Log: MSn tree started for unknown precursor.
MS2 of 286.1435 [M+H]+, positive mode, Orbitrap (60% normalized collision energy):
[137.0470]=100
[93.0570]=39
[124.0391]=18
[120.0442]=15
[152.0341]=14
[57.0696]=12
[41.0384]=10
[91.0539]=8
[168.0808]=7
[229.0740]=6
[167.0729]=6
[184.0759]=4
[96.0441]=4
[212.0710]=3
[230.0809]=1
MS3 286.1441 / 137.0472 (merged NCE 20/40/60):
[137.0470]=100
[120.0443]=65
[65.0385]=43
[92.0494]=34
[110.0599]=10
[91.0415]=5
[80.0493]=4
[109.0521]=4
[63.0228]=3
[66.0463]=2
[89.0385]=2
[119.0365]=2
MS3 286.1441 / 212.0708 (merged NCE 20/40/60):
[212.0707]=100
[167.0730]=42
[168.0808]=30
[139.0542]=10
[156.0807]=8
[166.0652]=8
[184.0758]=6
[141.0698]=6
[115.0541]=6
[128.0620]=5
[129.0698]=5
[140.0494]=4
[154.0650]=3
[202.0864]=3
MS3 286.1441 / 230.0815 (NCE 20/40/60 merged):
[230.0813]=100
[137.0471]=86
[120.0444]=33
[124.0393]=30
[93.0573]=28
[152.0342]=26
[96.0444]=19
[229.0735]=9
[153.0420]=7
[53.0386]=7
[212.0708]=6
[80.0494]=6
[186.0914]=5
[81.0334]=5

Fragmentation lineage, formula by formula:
C17H20NO3+, minus C10H13O gives C7H7NO2+
C17H20NO3+, minus C4H10O gives C13H10NO2+
C17H20NO3+, minus C4H8 gives C13H12NO3+
1. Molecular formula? C17H19NO3
2. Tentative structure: C(CC)CNc1cc(C(=O)O)ccc1Oc1ccccc1
